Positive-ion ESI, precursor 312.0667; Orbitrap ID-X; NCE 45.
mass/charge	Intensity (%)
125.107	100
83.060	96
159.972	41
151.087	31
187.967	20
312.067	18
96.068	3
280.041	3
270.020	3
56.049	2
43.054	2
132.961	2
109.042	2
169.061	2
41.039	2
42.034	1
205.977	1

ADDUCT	[M+H]+
FRAGMENTS	159.972 C6H4Cl2N+; 125.107 C7H13N2+; 83.060 C4H7N2+
FORMULA	C14H15Cl2N3O
GROUPS	amide; benzene ring; pyrazole; aryl chloride
SMILES	CCCc1cc(C(=O)Nc2cccc(Cl)c2Cl)n(C)n1
